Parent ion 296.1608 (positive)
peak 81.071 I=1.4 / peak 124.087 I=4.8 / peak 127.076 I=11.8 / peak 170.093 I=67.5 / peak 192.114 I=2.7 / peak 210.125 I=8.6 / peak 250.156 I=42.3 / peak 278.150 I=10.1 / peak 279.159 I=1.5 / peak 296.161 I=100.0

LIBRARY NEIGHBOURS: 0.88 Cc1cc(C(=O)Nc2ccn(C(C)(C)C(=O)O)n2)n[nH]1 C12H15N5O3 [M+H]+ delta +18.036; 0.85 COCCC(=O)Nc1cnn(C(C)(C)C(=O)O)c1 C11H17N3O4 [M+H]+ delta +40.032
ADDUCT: [M+H]+
FORMULA: C14H21N3O4
SMILES: CC1CC(C(=O)Nc2cnn(C(C)(C)C(=O)O)c2)CCO1
INSTRUMENT: Bruker timsTOF Pro 2
COLLISION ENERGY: 20 eV
CCS: 261.4
